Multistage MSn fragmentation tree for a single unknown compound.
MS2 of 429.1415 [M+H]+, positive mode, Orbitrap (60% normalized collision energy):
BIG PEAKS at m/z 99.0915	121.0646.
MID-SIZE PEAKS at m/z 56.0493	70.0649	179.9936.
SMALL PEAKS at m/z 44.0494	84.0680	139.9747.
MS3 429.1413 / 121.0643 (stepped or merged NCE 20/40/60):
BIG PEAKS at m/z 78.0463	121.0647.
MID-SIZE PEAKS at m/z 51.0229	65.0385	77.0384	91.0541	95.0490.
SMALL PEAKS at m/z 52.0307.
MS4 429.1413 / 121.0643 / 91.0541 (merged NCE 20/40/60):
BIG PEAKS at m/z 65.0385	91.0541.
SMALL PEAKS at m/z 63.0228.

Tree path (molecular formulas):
C21H25N4O2S2+, minus C13H16N4OS2 gives C8H9O+, minus CH2O gives C7H7+
Formula: C21H24N4O2S2
Smiles: COc1ccc(CNC(=O)N2CCN(Cc3nc(-c4cccs4)cs3)CC2)cc1
